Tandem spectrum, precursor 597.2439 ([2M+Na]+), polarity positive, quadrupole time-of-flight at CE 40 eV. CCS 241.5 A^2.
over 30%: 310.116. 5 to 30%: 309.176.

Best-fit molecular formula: C15H17N3O3.
